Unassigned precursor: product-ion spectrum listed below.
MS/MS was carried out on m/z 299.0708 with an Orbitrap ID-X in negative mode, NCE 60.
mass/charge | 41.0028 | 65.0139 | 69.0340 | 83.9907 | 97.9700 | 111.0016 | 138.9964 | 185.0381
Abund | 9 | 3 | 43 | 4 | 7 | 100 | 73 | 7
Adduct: [M-H]-
Formula: C12H16N2O5S
Smiles: CCOC(=O)c1sc(NC(=O)CCCC(=O)O)nc1C
